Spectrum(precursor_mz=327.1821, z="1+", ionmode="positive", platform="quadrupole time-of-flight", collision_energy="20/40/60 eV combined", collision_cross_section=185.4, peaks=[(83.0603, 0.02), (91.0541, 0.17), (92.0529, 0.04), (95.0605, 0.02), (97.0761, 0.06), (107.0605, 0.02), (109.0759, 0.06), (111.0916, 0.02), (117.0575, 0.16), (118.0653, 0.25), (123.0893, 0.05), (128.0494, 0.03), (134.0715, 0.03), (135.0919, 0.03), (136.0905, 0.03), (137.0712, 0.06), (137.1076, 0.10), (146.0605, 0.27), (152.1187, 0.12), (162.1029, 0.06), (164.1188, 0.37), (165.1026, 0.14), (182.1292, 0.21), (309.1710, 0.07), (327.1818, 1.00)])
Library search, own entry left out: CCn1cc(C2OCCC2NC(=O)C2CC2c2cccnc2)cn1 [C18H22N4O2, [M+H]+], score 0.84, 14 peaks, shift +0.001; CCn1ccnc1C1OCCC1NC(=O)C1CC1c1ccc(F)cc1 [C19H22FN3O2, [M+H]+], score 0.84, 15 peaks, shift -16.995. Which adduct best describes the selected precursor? [M+H]+. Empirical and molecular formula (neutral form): C18H22N4O2. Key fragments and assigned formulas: 182.1292 C9H16N3O+; 164.1188 C9H14N3+; 146.0605 C9H8NO+; 118.0653 C8H8N+; 91.0541 C7H7+. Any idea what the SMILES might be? CCn1ccnc1C1OCCC1NC(=O)C1CC1c1cccnc1. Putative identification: N-[(2S,3S)-2-(1-ethyl-1H-imidazol-2-yl)oxolan-3-yl]-2-(pyridin-3-yl)cyclopropane-1-carboxamide.
